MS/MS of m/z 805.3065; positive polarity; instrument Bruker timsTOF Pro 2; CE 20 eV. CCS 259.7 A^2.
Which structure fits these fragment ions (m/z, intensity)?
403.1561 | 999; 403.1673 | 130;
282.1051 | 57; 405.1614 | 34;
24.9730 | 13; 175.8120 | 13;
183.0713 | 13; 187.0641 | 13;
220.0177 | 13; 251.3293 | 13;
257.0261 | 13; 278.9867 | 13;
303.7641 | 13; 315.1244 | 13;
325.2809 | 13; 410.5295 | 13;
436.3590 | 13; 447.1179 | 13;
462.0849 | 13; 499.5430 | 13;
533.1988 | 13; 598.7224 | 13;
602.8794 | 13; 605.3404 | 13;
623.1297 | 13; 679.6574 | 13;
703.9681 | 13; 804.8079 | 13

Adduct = [2M+H]+
Neutral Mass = 402.1492
Formula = C23H19FN4O2
Rdbe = 16
Groups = amide, benzene ring, pyridine, aryl fluoride
Smiles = O=C(NC1(c2noc(-c3cnc4c(F)cccc4c3)n2)CCCC1)c1ccccc1
